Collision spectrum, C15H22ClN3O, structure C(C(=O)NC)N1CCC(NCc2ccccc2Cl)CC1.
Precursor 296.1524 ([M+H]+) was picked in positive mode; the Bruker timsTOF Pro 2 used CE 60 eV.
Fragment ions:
80.050 8 C5H6N+
81.058 6 C5H7N+
82.067 3 C5H8N+
84.082 25 C5H10N+
89.039 12 C7H5+
90.048 3 C7H6+
94.066 5 C6H8N+
96.082 100 C6H10N+
99.000 5
101.072 6 C4H9N2O+
124.077 6 C7H10NO+
125.016 80 C7H6Cl+
CCS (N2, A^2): 166.3
